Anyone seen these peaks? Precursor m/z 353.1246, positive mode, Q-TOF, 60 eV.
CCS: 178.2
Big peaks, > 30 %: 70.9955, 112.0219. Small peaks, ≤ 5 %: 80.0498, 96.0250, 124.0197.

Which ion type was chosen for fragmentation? [M+H]+
Formula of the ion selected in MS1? C16H19F2N4OS+
Assigned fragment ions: 124.0197 C6H3FNO+; 112.0219 C5H6NS+
Single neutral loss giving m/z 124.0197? C10H16FN3S
What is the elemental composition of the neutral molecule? C16H18F2N4OS
How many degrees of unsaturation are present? 9
Can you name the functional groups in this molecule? amide, tertiary amine, pyridine, pyrrolidine, thiazole, aryl fluoride
Please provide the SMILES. Cc1nc(CN2CC(F)CC2CNC(=O)c2ccncc2F)cs1
